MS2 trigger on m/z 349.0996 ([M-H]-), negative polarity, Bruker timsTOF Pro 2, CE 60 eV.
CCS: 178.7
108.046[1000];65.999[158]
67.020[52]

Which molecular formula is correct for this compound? C17H16F2N2O4
Assigned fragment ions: 108.046 C6H6NO-, 65.999 C3NO-
In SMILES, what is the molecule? O=C(O)CCN(Cc1cccc(F)c1F)C(=O)c1cc(C2CC2)on1
